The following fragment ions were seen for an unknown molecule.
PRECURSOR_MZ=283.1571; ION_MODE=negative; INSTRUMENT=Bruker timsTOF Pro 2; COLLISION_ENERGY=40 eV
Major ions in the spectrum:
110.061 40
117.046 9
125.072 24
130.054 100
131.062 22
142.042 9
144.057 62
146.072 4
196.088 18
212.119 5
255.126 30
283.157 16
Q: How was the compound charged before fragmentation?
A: [M-H]-
Q: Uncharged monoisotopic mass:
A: 284.1637
Q: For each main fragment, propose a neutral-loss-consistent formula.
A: 144.057 C8H6N3-, 130.054 C8H6N2-, 110.061 C6H8NO-
Q: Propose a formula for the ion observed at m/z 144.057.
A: C8H6N3-
Q: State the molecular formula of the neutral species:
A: C16H20N4O
Q: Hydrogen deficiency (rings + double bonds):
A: 9
Q: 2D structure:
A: O=C1CCC(NCc2ccc3cn[nH]c3c2)C2(CCC2)N1
